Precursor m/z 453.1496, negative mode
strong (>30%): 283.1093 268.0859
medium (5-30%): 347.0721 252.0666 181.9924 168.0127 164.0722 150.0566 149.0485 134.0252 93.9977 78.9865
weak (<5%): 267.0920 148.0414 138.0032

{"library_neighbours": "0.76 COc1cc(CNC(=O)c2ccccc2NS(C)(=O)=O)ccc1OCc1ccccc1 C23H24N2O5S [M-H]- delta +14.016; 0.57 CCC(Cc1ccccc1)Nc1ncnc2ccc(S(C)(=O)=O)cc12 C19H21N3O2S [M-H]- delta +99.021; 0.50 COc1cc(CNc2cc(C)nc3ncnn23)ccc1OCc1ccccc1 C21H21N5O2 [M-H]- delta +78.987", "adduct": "[M-H]-", "candidate_formulas": "C24H26N2O5S (+1.4 ppm), C16H30F3O9P (-2.4 ppm), C17H29ClF2N6S2 (+3.8 ppm), C22H32ClN2O2PS (-9.2 ppm); 279 CHNOPSFCl formulas within 10 ppm", "formula": "C24H26N2O5S", "groups": "amide; methoxy; aniline nitrogen; sulfonamide; benzene ring", "smiles": "COc1cc(CN(C)C(=O)c2ccccc2NS(C)(=O)=O)ccc1OCc1ccccc1", "name": "N-{[4-(benzyloxy)-3-methoxyphenyl]methyl}-2-methanesulfonamido-N-methylbenzamide", "instrument": "Bruker timsTOF Pro 2", "collision_energy": "40 eV", "ccs": "206.1"}
